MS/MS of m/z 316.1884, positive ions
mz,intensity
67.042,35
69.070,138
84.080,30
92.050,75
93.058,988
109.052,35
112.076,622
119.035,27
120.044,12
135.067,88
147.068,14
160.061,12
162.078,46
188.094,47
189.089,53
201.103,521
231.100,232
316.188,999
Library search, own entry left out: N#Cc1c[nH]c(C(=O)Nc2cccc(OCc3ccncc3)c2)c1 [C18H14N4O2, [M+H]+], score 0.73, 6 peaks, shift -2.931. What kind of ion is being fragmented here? [M+H]+. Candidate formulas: C15H21N7O (+1.2 ppm), C14H25N3O5 (+5.4 ppm), C9H26ClN7O3 (+8.1 ppm); 21 CHNOPSFCl formulas within 10 ppm. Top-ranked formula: C15H21N7O. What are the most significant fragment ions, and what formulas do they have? 231.100 C10H11N6O+, 112.076 C6H10NO+, 93.058 C6H7N+, 92.050 C6H6N+, 69.070 C5H9+. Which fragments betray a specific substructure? 84.080 = tetrahydropyridinium (piperidine type). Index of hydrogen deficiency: 9. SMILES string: O=C(N1CCCCC1)N1CCN(c2ncnc3nc[nH]c23)CC1. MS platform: Bruker timsTOF Pro 2. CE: 20/40/60 eV combined. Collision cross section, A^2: 169.0.
